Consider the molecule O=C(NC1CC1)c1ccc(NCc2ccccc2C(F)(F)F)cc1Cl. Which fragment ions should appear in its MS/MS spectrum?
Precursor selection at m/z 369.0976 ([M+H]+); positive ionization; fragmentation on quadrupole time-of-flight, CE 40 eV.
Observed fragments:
312.0401:100 159.0421:75 244.0331:25 292.0339:14 209.0642:10 156.9861:10 272.0282:8 109.0453:3
Ion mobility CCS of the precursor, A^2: 184.8
